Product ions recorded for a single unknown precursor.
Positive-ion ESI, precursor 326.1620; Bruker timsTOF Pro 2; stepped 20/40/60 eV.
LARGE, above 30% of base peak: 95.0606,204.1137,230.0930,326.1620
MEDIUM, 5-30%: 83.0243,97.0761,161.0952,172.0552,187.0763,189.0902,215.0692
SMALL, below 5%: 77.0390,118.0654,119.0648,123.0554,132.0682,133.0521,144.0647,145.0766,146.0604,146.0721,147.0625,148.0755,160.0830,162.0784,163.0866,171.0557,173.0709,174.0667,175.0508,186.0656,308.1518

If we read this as [M+H]+, the neutral should be 326.1620 - 1.0073 = 325.1547 Da.
Note: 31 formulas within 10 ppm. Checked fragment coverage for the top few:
C12H22F3N5S -0.2 ppm, 86%
C9H21ClFN9O +1.7 ppm, 85%
C17H19N5O2 +2.6 ppm, 97%
C12H20ClN9 +5.2 ppm, 94%
C10H24N5O5P +9.9 ppm, 85%
Note: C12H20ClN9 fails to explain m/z 308.1518, but C17H19N5O2 accounts for it as C17H18N5O+.
The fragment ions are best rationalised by C17H19N5O2 (delta +2.6 ppm, RDBE 11).
Assign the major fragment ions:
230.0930 C12H12N3O2+, loss of C5H8N2
215.0692 C11H9N3O2+, loss of C6H11N2
204.1137 C11H14N3O+, loss of C6H6N2O
97.0761 C5H9N2+, loss of C12H11N3O2
95.0606 C5H7N2+, loss of C12H13N3O2
Note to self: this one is n1c(-c2cccc(OC)c2)cc(NC(=O)Cc2cc(C)[nH]n2)n1C, C17H19N5O2.
